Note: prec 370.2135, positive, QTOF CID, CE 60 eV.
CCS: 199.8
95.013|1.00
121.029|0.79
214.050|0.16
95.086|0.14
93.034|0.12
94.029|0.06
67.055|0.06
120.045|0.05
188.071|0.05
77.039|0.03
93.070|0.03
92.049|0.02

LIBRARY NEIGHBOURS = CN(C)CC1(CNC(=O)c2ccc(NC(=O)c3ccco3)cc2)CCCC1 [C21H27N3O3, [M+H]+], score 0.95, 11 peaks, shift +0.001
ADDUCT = [M+H]+
NEUTRAL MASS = 369.2052
CANDIDATE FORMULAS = C21H27N3O3 (+2.7 ppm), C14H32FN5OS2 (+8.1 ppm), C15H32ClN3O5 (+8.6 ppm); 44 CHNOPSFCl formulas within 10 ppm
FORMULA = C21H27N3O3
FRAGMENTS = 214.050 C12H8NO3+; 188.071 C11H10NO2+; 120.045 C7H6NO+; 95.086 C7H11+; 95.013 C5H3O2+; 94.029 C5H4NO+; 67.055 C5H7+
RDBE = 10
GROUPS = amide; tertiary amine; benzene ring; furan
SMILES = CN(C)C1(CNC(=O)c2ccc(NC(=O)c3ccco3)cc2)CCCCC1
